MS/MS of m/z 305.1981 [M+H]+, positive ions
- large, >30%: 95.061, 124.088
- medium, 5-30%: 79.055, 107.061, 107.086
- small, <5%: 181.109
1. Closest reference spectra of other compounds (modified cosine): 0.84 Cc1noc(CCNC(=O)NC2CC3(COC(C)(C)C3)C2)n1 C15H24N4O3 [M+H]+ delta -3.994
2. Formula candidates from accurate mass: C13H25FN4O3 (-0.8 ppm), C16H24N4O2 (+3.0 ppm), C11H24F4N4O (+7.2 ppm), C11H22F2N8 (-9.0 ppm); 13 CHNOPSFCl formulas within 10 ppm
3. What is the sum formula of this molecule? C16H24N4O2
4. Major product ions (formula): 124.088 C6H10N3+, 107.086 C8H11+, 107.061 C6H7N2+, 95.061 C5H7N2+, 79.055 C6H7+
5. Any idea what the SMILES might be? O=C(CCC1CCCC1)NCC(=O)N1CC(c2ncc[nH]2)C1
6. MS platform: Bruker timsTOF Pro 2
7. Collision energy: 40 eV
8. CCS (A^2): 177.9
